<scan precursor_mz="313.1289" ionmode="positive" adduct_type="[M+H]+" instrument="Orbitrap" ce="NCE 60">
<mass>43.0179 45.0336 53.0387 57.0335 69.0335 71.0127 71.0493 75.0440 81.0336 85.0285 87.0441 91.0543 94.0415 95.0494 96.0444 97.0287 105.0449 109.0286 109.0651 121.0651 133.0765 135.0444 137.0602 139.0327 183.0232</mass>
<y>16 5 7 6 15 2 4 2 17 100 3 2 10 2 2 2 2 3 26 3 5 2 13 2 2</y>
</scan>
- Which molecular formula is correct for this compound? C15H20O7
- Candidate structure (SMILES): COc1ccc(C2OCC3OC(OC)C(O)C(O)C3O2)cc1
